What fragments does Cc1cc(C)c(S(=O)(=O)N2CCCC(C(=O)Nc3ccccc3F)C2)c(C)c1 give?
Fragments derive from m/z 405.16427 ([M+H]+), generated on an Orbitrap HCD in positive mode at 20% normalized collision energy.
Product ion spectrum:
- > 30 %: 294.11603 [C15H20NO3S+], 266.12091 [C14H20NO2S+]
- 5–30 %: 405.16425 [C21H26FN2O3S+], 214.15913, 183.04739 [C9H11O2S+]
- ≤ 5 %: 285.07053 [C12H14FN2O3S+], 222.08722, 212.07397 [C10H14NO2S+], 200.10295, 147.09146, 137.09599
